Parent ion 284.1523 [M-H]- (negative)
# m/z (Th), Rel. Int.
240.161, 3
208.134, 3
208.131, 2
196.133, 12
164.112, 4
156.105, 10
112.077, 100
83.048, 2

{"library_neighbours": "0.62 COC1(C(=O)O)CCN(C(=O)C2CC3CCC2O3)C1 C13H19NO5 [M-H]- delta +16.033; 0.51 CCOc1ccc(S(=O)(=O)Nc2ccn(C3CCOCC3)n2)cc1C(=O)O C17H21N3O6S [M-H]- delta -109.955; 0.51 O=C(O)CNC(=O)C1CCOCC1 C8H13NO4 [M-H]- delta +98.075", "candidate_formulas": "C10H19F4N5 (+6.7 ppm), C14H23NO5 (+6.9 ppm), C10H25FN3O3P (-7.6 ppm); 15 CHNOPSFCl formulas within 10 ppm", "formula": "C14H23NO5", "groups": "carboxylic acid; amide; methoxy; pyrrolidine", "smiles": "COC1(C(=O)O)CCN(C(=O)C2C(C)OC(C)C2C)C1", "instrument": "Bruker timsTOF Pro 2", "collision_energy": "40 eV", "ccs": "172.1"}
